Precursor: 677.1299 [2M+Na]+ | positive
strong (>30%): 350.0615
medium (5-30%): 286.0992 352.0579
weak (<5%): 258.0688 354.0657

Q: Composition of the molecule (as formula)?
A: C13H17N3O3S2
Q: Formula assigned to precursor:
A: C26H34N6NaO6S4+
Q: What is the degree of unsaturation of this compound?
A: 7
Q: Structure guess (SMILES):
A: o1nc(-c2cccs2)nc1C(C(C)C)N1CCCS1(=O)=O
Q: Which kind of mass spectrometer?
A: Bruker timsTOF Pro 2
Q: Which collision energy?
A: 40 eV
Q: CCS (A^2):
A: 237.5
